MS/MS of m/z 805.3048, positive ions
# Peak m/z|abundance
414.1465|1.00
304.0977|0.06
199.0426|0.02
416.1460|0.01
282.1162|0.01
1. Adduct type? [2M+Na]+
2. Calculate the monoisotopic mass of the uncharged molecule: 391.1566
3. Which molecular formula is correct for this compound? C19H25N3O4S
4. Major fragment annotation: 304.0977 C14H19NNaO3S+
5. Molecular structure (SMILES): CC(C)Oc1ccc(S(=O)(=O)NC2(c3noc(C4CC4)n3)CCCC2)cc1
6. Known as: N-[1-(5-cyclopropyl-1,2,4-oxadiazol-3-yl)cyclopentyl]-4-(propan-2-yloxy)benzene-1-sulfonamide
7. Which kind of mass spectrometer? Bruker timsTOF Pro 2
8. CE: stepped 20/40/60 eV
9. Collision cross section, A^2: 260.8
